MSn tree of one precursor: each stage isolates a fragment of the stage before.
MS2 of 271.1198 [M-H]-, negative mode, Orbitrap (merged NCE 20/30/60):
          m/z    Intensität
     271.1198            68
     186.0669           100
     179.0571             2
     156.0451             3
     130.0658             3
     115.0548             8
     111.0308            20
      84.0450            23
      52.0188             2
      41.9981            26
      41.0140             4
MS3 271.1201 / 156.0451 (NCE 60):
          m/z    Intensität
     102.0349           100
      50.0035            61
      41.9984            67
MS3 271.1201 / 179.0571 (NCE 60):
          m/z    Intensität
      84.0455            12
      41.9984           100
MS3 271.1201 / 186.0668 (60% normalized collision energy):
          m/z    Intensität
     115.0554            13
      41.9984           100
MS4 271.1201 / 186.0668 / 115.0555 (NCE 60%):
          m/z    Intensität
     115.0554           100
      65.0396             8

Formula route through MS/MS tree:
C14H15N4O2-, minus C7H8 gives C7H7N4O2-
C14H15N4O2-, minus C4H7NO gives C10H8N3O-
FORMULA	C14H16N4O2
SMILES	O=C(NC(Cc1ccccc1)c1n[nH]c(=O)[nH]1)C1CC1
